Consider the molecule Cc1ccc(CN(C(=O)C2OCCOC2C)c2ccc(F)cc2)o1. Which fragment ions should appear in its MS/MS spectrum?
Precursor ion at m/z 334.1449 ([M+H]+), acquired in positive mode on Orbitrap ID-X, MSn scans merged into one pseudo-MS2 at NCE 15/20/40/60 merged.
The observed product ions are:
-----
[43.018, 20.7]
[45.033, 6.2]
[57.033, 17.6]
[59.049, 5.4]
[67.054, 3.8]
[73.028, 5.0]
[95.049, 100.0]
[101.060, 68.5]
[110.040, 11.2]
[112.056, 8.2]
[150.071, 3.9]
[240.103, 51.9]
-----
